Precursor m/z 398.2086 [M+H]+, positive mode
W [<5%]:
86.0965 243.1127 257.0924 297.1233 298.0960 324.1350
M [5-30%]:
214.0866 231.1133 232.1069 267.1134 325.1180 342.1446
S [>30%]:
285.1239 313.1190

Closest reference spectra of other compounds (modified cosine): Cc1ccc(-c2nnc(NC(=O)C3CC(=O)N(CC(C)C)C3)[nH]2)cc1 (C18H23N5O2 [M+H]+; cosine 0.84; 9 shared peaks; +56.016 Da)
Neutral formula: C22H27N3O4
Assigned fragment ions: 325.1180 C18H17N2O4+; 313.1190 C17H17N2O4+; 285.1239 C16H17N2O3+; 231.1133 C13H15N2O2+; 214.0866 C13H12NO2+
Groups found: amide, lactam, methoxy, benzene ring, pyridine
In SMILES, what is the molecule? COc1cc(OC)cc(-c2cccc(NC(=O)C3CC(=O)N(C(C)(C)C)C3)n2)c1
Instrument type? Bruker timsTOF Pro 2
Which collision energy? 40 eV
CCS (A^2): 203.9
